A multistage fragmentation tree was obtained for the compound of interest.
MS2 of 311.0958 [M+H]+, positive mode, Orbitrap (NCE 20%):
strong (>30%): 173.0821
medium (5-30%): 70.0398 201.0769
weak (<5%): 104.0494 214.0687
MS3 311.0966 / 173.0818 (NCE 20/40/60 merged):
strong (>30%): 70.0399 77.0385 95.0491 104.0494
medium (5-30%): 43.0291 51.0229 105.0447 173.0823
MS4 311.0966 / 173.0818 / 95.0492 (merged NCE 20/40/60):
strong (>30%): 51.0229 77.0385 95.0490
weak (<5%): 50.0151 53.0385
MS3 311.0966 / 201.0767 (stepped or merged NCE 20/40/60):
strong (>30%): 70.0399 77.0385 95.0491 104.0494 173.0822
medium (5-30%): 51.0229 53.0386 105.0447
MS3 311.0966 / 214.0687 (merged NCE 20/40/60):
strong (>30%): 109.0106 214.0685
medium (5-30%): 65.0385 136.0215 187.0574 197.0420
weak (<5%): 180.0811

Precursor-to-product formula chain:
C16H15N4OS+, minus C7H6OS gives C9H9N4+
C16H15N4OS+, minus C6H6S gives C10H9N4O+
C16H15N4OS+, minus C3H3N3O gives C13H12NS+
Formula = C16H14N4OS
Smiles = O=C(Nn1cnnc1)C(Sc1ccccc1)c1ccccc1
